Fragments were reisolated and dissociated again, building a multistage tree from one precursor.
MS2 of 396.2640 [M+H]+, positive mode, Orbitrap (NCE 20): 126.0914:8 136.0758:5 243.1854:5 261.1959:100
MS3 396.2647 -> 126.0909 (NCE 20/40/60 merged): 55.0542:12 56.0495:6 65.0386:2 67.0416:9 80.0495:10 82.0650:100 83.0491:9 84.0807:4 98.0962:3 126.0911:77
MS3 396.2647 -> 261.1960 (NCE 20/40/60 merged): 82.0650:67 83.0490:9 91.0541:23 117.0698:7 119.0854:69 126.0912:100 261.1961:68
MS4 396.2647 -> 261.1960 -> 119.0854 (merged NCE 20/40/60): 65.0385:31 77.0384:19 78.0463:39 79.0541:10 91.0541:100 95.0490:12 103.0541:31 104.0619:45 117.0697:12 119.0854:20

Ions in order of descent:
C24H34N3O2+ -(C17H22N2O)-> C7H12NO+
C24H34N3O2+ -(C8H9NO)-> C16H25N2O+ -(C7H14N2O)-> C9H11+
1. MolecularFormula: C24H33N3O2
2. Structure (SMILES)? CCc1ccc(CNC(=O)CC2CCN(C(=O)c3[nH]c(C)c(C)c3C)CC2)cc1
